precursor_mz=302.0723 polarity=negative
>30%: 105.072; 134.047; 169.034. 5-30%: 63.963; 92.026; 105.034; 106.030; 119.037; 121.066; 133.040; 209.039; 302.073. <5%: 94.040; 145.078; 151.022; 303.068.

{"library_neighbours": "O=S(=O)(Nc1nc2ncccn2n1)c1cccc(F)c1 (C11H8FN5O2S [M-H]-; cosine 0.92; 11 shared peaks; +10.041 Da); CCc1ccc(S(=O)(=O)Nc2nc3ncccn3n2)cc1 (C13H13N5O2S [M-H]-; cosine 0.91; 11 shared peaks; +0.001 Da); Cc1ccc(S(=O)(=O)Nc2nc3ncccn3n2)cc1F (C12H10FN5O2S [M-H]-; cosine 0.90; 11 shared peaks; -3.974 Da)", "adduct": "[M-H]-", "candidate_formulas": "C13H13N5O2S (+1.9 ppm), C15H14ClN3O2 (+7.0 ppm), C10H23ClNO3PS (-9.6 ppm); 50 CHNOPSFCl formulas within 10 ppm", "formula": "C13H13N5O2S", "precursor_ion": "C13H12N5O2S-", "fragments": "169.034 C8H9O2S-, 151.022 C8H7OS-, 134.047 C5H4N5-, 119.037 C5H3N4-, 105.072 C8H9-, 63.963 O2S-", "smiles": "Cc1ccc(C)c(S(=O)(=O)Nc2nc3ncccn3n2)c1", "instrument": "Bruker timsTOF Pro 2", "collision_energy": "40 eV", "ccs": "169.0"}
